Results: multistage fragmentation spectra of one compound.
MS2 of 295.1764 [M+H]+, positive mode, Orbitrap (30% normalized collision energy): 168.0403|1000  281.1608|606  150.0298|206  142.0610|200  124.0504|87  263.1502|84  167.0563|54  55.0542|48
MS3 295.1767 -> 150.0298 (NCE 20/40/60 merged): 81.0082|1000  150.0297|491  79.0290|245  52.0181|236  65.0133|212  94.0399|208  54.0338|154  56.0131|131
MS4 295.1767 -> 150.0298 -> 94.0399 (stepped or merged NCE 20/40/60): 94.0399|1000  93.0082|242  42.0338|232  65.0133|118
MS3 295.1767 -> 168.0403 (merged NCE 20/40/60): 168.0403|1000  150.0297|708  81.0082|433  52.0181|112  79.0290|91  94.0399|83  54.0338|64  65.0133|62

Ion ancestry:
C14H23N4O3+ -(C8H19NO)-> C6H4N3O2+ -(C2O2)-> C4H4N3+
C14H23N4O3+ -(C8H17N)-> C6H6N3O3+
1. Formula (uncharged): C14H22N4O3
2. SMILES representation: COC(=O)c1cc(NC(=O)NCC2(C(C)C)CC2)n(C)n1
